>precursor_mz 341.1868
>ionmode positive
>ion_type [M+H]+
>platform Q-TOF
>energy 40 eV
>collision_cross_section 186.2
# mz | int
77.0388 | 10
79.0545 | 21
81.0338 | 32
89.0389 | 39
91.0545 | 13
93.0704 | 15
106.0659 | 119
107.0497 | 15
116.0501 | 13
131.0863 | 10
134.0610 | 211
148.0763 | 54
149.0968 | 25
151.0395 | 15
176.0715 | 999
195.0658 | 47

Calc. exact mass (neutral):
340.1787
Molecular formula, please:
C20H24N2O3
For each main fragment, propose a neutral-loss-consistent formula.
176.0715 C10H10NO2+, 148.0763 C9H10NO+, 134.0610 C8H8NO+, 106.0659 C7H8N+, 89.0389 C7H5+
Best-matching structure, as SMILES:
c1(C2CC(C)CCN2C(=O)c2ccc(CNC(C)=O)cc2)ccco1
